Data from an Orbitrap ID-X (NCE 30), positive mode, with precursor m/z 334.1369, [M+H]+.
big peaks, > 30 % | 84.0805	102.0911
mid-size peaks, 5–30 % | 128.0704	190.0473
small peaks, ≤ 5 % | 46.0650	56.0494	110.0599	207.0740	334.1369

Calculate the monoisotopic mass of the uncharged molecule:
333.1300
Molecular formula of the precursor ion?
C14H19F3N3O3+
Main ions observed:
207.0740 C8H10F3N2O+, 190.0473 C8H7F3NO+, 128.0704 C6H10NO2+, 110.0599 C6H8NO+, 102.0911 C5H12NO+, 84.0805 C5H10N+, 56.0494 C3H6N+
Propose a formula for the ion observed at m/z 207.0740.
C8H10F3N2O+
Which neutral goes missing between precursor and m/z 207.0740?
C6H9NO2
Can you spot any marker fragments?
84.0805 = tetrahydropyridinium (piperidine type)
Neutral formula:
C14H18F3N3O3
Calculate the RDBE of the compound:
6
Substructure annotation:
alcohol; urea; pyridine; piperidine; trifluoromethyl
Report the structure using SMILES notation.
O=C(NCc1cccnc1OCC(F)(F)F)N1CCCC(O)C1
